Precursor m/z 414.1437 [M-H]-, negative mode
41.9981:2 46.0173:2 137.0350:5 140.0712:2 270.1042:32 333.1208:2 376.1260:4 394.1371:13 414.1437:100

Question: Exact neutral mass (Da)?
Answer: 415.1508
Question: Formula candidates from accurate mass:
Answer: C22H20F3N3O2 (+0.5 ppm), C20H17N9O2 (+1.1 ppm), C11H23ClF5N7O2 (-2.9 ppm), C19H22ClN7O2 (-3.3 ppm), C15H26FNO11 (+4.8 ppm); 75 CHNOPSFCl formulas within 5 ppm
Question: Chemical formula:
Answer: C22H20F3N3O2
Question: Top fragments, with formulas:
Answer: 394.1371 C22H18F2N3O2-, 376.1260 C22H16F2N3O-, 270.1042 C15H13FN3O-, 137.0350 C6H5N2O2-
Question: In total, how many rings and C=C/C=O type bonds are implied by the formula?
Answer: 13
Question: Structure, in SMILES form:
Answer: O=C(Cc1c[nH]c2ccc(F)cc12)NC1CCCN(Cc2ccc(F)cc2F)C1=O
Question: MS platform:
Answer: Orbitrap ID-X
Question: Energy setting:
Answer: NCE 20
